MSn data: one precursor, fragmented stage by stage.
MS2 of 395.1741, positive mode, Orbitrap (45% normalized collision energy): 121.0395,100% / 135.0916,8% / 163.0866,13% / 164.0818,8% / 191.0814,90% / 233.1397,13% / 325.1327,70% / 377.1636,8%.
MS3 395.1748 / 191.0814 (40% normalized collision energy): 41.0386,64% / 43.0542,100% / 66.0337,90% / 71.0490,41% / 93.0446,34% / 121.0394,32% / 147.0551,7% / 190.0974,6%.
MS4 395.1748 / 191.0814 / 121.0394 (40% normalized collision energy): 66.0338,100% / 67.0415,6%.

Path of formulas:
C18H27N4O4S+, minus C8H16N2O2S gives C10H11N2O2+, minus C4H6O gives C6H5N2O+
Q: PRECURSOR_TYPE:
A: [M+H]+
Q: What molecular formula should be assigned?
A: C18H26N4O4S
Q: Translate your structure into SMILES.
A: CC(C)C(=O)Nc1cc(C(=O)N2CCN(C3CCS(=O)(=O)C3)CC2)ccn1
